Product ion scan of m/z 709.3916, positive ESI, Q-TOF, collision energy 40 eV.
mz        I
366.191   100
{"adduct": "[2M+Na]+", "formula": "C18H25N5O2"}
